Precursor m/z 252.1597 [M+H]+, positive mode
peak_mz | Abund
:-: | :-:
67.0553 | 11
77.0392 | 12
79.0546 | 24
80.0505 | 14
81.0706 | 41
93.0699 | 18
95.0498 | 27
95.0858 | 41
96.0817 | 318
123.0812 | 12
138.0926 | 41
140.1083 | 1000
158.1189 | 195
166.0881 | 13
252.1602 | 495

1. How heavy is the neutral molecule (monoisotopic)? 251.1521
2. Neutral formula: C14H21NO3
3. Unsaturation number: 5
4. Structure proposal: O=C(O)CCC1CCCN(C(=O)C2CC=CC2)C1
5. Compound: 3-[1-(cyclopent-3-ene-1-carbonyl)piperidin-3-yl]propanoic acid
6. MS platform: Bruker timsTOF Pro 2
7. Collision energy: 20/40/60 eV combined
8. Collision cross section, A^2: 154.7
